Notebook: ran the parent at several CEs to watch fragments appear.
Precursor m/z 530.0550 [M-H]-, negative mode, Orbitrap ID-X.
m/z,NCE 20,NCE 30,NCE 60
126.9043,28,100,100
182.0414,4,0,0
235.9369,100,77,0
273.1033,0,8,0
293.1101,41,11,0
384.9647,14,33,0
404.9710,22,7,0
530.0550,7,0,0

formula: C21H21F3IN3O2
name: Cobimetinib
smiles: O=C(c1ccc(F)c(F)c1Nc1ccc(I)cc1F)N1CC(O)(C2CCCCN2)C1
